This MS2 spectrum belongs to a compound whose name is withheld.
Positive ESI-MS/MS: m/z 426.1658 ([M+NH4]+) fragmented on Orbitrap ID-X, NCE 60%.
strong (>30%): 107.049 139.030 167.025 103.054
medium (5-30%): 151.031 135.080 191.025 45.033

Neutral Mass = 408.1340
Precursor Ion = C21H29ClNO6+
Fragments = 167.025 C9H8ClO+; 151.031 C9H8Cl+; 139.030 C8H8Cl+; 107.049 C7H7O+; 103.054 C8H7+
Diagnostic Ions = 107.049 = hydroxybenzyl
Formula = C21H25ClO6
Rdbe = 9
Class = Organic oxygen compounds > Organooxygen compounds > Carbohydrates and carbohydrate conjugates
Groups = alcohol, benzene ring, aryl chloride
Name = Dapagliflozin
Smiles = CCOc1ccc(Cc2cc(C3OC(CO)C(O)C(O)C3O)ccc2Cl)cc1
